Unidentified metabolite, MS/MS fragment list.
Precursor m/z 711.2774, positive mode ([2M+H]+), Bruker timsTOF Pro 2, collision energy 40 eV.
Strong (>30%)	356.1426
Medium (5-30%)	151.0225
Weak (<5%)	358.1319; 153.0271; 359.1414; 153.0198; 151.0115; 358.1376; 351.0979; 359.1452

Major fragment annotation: 356.1426 C19H22N3O2S+, 151.0225 C8H7OS+. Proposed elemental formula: C19H21N3O2S. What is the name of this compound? 1-[4-(methylsulfanyl)benzoyl]-4-(pyridine-4-carbonyl)-1,4-diazepane. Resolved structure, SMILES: CSc1ccc(C(=O)N2CCCN(C(=O)c3ccncc3)CC2)cc1.
